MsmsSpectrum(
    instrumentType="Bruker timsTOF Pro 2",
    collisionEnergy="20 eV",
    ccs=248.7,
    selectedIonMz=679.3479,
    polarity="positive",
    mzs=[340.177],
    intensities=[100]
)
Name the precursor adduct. [2M+H]+. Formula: C18H21N5O2.
